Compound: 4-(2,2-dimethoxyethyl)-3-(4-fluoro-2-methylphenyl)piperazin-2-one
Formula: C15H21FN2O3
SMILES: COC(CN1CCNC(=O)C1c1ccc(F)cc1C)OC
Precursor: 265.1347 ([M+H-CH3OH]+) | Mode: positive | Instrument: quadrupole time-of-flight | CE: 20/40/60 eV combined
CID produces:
109.045 360 C7H6F+
115.055 391
123.061 422 C8H8F+
133.045 280 C9H6F+
137.077 263
153.072 999 C9H10FO+
167.087 451
233.110 229 C13H14FN2O+
CCS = 165.9
